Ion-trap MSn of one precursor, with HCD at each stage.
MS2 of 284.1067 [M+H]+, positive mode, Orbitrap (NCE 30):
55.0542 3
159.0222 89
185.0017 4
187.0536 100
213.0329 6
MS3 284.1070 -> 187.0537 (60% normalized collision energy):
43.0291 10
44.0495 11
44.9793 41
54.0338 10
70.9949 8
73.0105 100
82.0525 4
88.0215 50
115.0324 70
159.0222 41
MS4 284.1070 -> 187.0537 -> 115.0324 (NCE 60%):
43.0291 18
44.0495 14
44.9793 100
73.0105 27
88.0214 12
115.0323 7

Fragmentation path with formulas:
C12H18N3O3S+ -(C5H7NO)-> C7H11N2O2S+ -(C3H4O2)-> C4H7N2S+
{"formula": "C12H17N3O3S", "smiles": "CCOC(=O)c1sc(NC(=O)NCC2CC2)nc1C"}
